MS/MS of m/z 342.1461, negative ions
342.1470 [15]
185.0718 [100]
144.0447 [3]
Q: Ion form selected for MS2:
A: [M-H]-
Q: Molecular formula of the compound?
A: C18H21N3O4
Q: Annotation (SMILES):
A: N(C(=O)NC1COCCC1OC)c1ccnc(Oc2ccccc2)c1
Q: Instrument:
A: Bruker timsTOF Pro 2
Q: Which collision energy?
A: 20 eV
Q: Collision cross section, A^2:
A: 200.6
